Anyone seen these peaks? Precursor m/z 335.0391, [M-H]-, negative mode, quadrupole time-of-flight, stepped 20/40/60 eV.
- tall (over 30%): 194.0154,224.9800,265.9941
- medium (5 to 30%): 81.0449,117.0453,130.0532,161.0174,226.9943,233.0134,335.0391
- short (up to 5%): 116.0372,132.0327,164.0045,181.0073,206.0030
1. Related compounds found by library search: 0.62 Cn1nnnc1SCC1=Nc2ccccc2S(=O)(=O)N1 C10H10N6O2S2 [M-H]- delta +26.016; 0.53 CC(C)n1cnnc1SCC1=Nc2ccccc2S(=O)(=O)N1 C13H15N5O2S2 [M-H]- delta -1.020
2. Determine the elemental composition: C12H12N6O2S2
3. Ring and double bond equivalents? 10
4. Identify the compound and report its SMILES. C=CCn1nnnc1SCC1=Nc2ccccc2S(=O)(=O)N1
